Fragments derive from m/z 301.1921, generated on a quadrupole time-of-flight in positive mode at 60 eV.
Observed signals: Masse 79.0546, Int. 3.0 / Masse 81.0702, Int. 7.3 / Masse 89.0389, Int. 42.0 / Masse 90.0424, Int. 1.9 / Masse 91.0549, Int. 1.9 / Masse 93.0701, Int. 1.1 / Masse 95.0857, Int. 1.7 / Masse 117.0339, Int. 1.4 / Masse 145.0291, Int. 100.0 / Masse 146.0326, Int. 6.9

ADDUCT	[M+H]+
NEUTRAL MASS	300.1838
PRECURSOR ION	C18H25N2O2+
FRAGMENTS	145.0291 C9H5O2+, 89.0389 C7H5+, 81.0702 C6H9+, 79.0546 C6H7+
FORMULA	C18H24N2O2
RDBE	8
GROUPS	amide; secondary amine; benzene ring; piperidine; furan
SMILES	c1ccc2oc(C(=O)NC3CC(C)(C)NC(C)(C)C3)cc2c1
